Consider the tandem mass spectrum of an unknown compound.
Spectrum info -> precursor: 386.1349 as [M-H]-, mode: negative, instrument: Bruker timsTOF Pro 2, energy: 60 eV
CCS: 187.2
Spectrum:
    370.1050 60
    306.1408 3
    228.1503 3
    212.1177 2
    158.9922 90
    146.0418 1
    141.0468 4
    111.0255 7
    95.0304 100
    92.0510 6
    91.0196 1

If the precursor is [M-H]-, then M = 386.1349 + 1.0073 = 387.1422 Da.
formula_candidates=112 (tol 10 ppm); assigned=C20H22FN3O2S; error=+1.3 ppm; rdbe=11
Annotated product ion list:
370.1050 C19H17FN3O2S-, loss of CH4
158.9922 C6H4FO2S-, loss of C14H17N3
95.0304 C6H4F-, loss of C14H17N3O2S
Portions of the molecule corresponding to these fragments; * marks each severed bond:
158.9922 *S(=O)(=O)c1ccc(F)cc1
95.0304 *c1ccc(F)cc1
Everything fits Cc1c(C(C)(C)C)nn(-c2ccccc2)c1NS(=O)(=O)c1ccc(F)cc1, a C20H22FN3O2S molecule.
